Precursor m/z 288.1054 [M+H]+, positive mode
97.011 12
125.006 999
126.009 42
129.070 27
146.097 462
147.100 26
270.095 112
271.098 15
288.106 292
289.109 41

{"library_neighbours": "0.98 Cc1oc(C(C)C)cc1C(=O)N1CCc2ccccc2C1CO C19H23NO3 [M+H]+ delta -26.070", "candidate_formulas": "C16H17NO2S (+0.4 ppm), C8H16ClF2N5O2 (+7.2 ppm), C12H13N7S (+9.8 ppm), C8H14ClN9O (-10.0 ppm); 32 CHNOPSFCl formulas within 10 ppm", "formula": "C16H17NO2S", "fragments": "270.095 C16H16NOS+, 146.097 C10H12N+, 125.006 C6H5OS+", "smiles": "C(O)C1c2ccccc2CCN1C(=O)c1cscc1C", "name": "[2-(4-methylthiophene-3-carbonyl)-1,2,3,4-tetrahydroisoquinolin-1-yl]methanol", "instrument": "Bruker timsTOF Pro 2", "collision_energy": "20 eV", "ccs": "162.2"}
